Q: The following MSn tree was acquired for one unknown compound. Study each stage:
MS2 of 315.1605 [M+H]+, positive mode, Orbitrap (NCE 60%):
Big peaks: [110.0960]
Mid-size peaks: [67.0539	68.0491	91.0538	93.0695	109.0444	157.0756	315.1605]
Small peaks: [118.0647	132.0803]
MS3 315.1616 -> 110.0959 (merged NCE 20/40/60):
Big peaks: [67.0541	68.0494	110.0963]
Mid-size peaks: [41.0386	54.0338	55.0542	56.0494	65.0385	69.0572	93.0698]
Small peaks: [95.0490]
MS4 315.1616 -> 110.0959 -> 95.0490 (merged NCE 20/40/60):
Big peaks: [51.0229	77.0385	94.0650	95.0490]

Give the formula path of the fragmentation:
C17H20FN4O+ -(C10H8FN3O)-> C7H12N+
FORMULA	C17H19FN4O
SMILES	O=C(Cc1ccc(F)cc1)N1C2CCC1CC(n1cncn1)C2
